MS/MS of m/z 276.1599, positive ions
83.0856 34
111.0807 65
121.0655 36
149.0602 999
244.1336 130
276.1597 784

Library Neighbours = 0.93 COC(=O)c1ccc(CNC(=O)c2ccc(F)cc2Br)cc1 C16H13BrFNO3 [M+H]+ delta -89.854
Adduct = [M+H]+
Neutral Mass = 275.1521
Formula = C16H21NO3
Neutral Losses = CH4O (methanol) to 244.1336
Groups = ester; amide; methoxy; benzene ring
Smiles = c1cc(C(=O)OC)ccc1CNC(=O)CC1CCCC1
Instrument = Bruker timsTOF Pro 2
Collision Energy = 20 eV
Ccs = 175.4
